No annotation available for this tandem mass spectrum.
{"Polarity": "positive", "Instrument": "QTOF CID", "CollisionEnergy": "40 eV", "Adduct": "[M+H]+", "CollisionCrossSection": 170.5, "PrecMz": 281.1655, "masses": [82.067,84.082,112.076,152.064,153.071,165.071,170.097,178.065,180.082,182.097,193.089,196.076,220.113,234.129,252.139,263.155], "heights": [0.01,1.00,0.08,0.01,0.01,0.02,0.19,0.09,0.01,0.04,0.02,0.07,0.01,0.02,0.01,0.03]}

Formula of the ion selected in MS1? C18H21N2O+
MS2 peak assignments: 196.076 C13H10NO+, 182.097 C13H12N+, 178.065 C13H8N+, 170.097 C12H12N+, 112.076 C6H10NO+, 84.082 C5H10N+
Which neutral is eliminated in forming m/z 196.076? C5H11N
What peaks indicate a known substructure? 84.082 = tetrahydropyridinium (piperidine type)
State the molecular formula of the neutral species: C18H20N2O
Total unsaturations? 10
Annotated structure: O=C(Nc1ccccc1-c1ccccc1)C1CCCNC1
